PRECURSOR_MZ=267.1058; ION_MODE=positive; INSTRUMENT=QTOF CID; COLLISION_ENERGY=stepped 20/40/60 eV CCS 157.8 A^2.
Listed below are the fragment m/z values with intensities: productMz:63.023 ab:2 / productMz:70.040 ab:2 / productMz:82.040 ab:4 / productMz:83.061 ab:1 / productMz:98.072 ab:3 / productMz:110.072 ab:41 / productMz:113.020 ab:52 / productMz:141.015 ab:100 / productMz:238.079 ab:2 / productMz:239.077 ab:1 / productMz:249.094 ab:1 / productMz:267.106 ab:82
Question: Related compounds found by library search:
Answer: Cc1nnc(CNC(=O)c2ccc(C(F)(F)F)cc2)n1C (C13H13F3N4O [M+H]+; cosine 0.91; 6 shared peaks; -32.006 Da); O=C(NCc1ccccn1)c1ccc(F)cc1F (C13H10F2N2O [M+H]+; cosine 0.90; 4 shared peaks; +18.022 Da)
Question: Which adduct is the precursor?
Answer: [M+H]+
Question: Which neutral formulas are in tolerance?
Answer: C12H12F2N4O (+2.3 ppm), C11H17ClF2N2O (-4.6 ppm), C6H14F4N4O3 (-6.3 ppm); 19 CHNOPSFCl formulas within 10 ppm
Question: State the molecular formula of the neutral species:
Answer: C12H12F2N4O
Question: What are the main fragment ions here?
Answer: 141.015 C7H3F2O+, 113.020 C6H3F2+, 110.072 C5H8N3+, 82.040 C3H4N3+
Question: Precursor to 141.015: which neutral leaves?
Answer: C5H10N4
Question: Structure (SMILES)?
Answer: c1c(F)ccc(F)c1C(=O)NCc1nncn1CC
Question: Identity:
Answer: N-[(4-ethyl-4H-1,2,4-triazol-3-yl)methyl]-2,5-difluorobenzamide
